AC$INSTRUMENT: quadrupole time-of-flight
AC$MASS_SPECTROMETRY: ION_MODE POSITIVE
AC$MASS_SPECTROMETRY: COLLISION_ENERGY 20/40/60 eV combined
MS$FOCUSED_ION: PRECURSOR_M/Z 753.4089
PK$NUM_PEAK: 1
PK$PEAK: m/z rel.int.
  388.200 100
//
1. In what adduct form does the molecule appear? [2M+Na]+
2. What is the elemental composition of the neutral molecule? C22H27N3O2
